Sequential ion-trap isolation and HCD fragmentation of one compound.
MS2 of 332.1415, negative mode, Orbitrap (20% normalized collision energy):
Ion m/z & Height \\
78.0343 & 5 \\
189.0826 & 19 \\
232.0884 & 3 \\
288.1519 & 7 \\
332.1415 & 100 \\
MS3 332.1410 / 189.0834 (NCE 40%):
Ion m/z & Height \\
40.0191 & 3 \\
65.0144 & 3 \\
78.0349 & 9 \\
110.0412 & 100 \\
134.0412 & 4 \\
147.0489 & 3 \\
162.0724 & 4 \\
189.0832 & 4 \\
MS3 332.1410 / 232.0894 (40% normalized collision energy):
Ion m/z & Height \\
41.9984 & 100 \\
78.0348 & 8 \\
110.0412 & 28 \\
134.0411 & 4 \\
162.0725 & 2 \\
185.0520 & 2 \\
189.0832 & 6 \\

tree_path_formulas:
C17H19FN3O3-, minus C6H9NO3 gives C11H10FN2-
C17H19FN3O3-, minus C5H8O2 gives C12H11FN3O-
1. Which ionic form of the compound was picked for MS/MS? [M-H]-
2. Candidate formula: C17H20FN3O3
3. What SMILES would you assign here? CCc1c(C(=O)NCC(C)CC(=O)O)cnn1-c1ccc(F)cc1
